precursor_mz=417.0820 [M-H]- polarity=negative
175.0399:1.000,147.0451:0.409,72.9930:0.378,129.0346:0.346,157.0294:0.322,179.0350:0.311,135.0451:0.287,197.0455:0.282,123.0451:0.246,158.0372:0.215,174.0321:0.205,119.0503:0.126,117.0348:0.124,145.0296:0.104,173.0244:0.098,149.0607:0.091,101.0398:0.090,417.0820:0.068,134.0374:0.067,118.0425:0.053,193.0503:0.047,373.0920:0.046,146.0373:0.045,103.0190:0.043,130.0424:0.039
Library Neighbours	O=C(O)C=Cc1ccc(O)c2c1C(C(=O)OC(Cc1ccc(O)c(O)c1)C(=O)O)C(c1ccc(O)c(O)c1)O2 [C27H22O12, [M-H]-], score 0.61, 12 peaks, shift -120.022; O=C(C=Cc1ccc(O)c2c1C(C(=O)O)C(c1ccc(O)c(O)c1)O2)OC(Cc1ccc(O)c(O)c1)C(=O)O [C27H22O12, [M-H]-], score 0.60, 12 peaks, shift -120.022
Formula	C20H18O10
Smiles	c1cc(CC(OC(=O)C=Cc2ccc(O)c(O)c2CC(=O)O)C(=O)O)cc(O)c1O
Name	Salvianolic acid D
Instrument	Orbitrap ID-X, MSn scans merged into one pseudo-MS2
Collision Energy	merged NCE 20/30/40/60
